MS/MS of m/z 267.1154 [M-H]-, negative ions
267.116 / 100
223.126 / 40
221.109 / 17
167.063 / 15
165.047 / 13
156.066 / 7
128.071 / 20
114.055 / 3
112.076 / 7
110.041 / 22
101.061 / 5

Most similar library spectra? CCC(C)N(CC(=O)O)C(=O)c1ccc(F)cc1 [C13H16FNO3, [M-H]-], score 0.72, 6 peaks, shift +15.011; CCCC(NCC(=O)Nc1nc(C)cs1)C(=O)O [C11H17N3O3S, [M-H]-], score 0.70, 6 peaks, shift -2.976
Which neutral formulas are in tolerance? C13H17FN2O3 (+1.3 ppm), C9H16N8S (+3.0 ppm), C8H18ClFN6O (+4.5 ppm); 20 CHNOPSFCl formulas within 10 ppm
Assigned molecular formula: C13H17FN2O3
Elemental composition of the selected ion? C13H16FN2O3-
Main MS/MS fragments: 223.126 C12H16FN2O-; 221.109 C12H14FN2O-; 167.063 C8H8FN2O-; 128.071 C6H10NO2-; 110.041 C6H5FN-
In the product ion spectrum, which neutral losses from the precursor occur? CO2 (carbon dioxide) to 223.126; CH2O2 (formic acid (or H2O + CO)) to 221.109
Putative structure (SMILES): CCCC(NCC(=O)Nc1cccc(F)c1)C(=O)O
Instrument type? Bruker timsTOF Pro 2
CE: 20 eV
Collision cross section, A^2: 161.2
